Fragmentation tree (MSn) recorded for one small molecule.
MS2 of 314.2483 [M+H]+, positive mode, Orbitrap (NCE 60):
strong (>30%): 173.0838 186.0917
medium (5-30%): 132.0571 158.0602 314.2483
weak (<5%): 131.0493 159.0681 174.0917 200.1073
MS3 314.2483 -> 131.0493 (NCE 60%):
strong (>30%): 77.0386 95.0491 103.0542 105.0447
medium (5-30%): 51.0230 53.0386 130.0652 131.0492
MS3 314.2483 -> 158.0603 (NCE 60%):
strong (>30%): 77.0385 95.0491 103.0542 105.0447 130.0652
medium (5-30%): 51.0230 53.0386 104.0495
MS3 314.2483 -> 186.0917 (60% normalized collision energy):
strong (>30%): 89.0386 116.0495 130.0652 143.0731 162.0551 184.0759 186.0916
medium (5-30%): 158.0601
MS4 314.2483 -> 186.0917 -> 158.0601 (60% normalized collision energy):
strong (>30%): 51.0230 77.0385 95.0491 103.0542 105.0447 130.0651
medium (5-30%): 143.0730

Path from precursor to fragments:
C21H32NO+ -(C11H24)-> C10H8NO+
C21H32NO+ -(C9H20)-> C12H12NO+ -(C2H4)-> C10H8NO+
Top-ranked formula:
C21H31NO
Superclass/class:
Quinolones and derivatives
Enter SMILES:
C(C)CCCCCCCCCc1cc(=O)c2ccccc2n1C
State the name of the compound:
1-Methyl-2-undecylquinolin-4(1H)-one
Source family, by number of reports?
Rutaceae
